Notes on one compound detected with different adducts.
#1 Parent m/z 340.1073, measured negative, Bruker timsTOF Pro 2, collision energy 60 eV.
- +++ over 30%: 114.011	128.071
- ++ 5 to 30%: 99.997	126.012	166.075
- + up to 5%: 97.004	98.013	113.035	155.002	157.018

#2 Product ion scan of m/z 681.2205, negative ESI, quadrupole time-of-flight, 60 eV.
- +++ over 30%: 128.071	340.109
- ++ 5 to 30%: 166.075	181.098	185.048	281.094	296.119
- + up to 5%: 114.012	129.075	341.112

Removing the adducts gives 341.1146 from 340.1073 as [M-H]-; 341.1139 from 681.2205 as [2M-H]-.
Formula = C15H20ClN3O4
Fragments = from the [M-H]- precursor, 128.071 C6H10NO2-; 126.012 C6H5ClN-; 114.011 C5H5ClN-; 99.997 C4H3ClN-
Smiles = c1c(Cl)cn(C)c1C(=O)N(C)CC(=O)N1CCC(C(=O)O)CC1
